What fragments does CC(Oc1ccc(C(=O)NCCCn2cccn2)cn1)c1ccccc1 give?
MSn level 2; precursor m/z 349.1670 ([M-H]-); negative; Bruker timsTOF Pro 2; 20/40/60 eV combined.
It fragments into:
93.0223 30
94.0298 11 C5H4NO-
135.0204 17 C6H3N2O2-
149.0352 8 C7H5N2O2-
163.0516 56 C8H7N2O2-
198.0926 4 C13H12NO-
243.0897 35 C12H11N4O2-
349.1679 100 C20H21N4O2-
CCS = 198.5
